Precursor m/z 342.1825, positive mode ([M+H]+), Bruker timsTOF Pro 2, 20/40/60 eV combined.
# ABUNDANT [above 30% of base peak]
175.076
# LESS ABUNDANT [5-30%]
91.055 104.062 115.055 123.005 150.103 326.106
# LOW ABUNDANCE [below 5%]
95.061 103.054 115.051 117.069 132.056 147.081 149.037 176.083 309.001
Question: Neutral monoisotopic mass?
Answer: 341.1739
Question: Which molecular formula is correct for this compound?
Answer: C19H23N3O3
Question: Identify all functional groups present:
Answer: amide, methoxy, benzene ring, pyrazole
Question: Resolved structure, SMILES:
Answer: COc1ccc(C(=O)NC2CCOC2c2cnn(C)c2)cc1C1CC1
